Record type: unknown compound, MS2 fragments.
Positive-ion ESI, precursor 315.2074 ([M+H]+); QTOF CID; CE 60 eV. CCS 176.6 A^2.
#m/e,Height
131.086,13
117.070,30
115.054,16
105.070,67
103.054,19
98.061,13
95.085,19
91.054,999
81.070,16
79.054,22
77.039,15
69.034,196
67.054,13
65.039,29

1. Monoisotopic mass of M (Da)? 314.1994
2. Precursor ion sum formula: C19H27N2O2+
3. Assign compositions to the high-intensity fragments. 105.070 C8H9+; 91.054 C7H7+; 69.034 C4H5O+
4. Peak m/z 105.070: C8H9+
5. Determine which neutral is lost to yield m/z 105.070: C11H18N2O2
6. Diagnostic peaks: 91.054 = benzyl/tropylium
7. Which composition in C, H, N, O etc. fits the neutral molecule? C19H26N2O2
8. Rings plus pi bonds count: 8
9. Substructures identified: amide, benzene ring
10. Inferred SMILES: O=C(CNC(=O)C1CC1)NC1CCCCC1Cc1ccccc1
